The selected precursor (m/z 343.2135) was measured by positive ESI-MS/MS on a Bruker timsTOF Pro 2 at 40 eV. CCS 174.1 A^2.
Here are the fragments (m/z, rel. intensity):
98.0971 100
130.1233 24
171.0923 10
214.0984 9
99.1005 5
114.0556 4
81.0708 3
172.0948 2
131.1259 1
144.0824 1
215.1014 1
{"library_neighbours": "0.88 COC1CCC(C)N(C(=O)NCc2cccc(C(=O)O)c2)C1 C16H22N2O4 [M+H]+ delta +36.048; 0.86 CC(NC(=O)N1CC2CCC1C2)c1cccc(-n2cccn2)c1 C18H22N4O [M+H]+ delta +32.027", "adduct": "[M+H]+", "candidate_formulas": "C12H26N10S (-0.1 ppm), C19H26N4O2 (+1.9 ppm), C12H31FN6S2 (+7.8 ppm), C13H31ClN4O4 (+8.3 ppm), C14H24F2N8 (-8.7 ppm); 35 CHNOPSFCl formulas within 10 ppm", "formula": "C19H26N4O2", "fragments": "214.0984 C12H12N3O+; 171.0923 C11H11N2+; 130.1233 C7H16NO+; 114.0556 C5H8NO2+; 98.0971 C6H12N+", "rdbe": "9", "smiles": "COC1CCN(C(=O)NCCc2ccc(-n3cccn3)cc2)C(C)C1", "name": "4-methoxy-2-methyl-N-{2-[4-(1H-pyrazol-1-yl)phenyl]ethyl}piperidine-1-carboxamide"}
